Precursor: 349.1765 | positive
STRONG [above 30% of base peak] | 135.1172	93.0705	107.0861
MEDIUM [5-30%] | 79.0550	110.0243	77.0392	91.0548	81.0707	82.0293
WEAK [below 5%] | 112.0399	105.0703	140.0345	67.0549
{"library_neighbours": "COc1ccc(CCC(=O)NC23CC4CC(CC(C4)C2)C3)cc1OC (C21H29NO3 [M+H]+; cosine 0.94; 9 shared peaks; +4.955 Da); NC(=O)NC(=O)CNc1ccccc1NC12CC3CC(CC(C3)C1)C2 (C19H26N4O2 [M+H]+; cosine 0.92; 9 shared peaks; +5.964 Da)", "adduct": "[M+H]+", "formula": "C18H24N2O5", "fragments": "135.1172 C10H15+; 107.0861 C8H11+; 93.0705 C7H9+", "name": "methyl 5-({[(adamantan-1-yl)carbamoyl]methoxy}methyl)-1,3-oxazole-4-carboxylate", "smiles": "COC(=O)c1ncoc1COCC(=O)NC12CC3CC(CC(C3)C1)C2", "instrument": "Bruker timsTOF Pro 2", "collision_energy": "60 eV", "ccs": "186.3"}
